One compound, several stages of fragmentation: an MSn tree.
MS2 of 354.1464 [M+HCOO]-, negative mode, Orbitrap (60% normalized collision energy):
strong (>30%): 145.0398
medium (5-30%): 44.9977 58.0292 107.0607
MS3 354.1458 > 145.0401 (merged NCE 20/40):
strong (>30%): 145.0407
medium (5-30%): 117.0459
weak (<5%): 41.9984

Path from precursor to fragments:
C19H20N3O4- -(C11H15NO3)-> C8H5N2O-
{"formula": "C18H19N3O2", "smiles": "O=C(CC1Nc2ccccc2NC1=O)NCCc1ccccc1"}
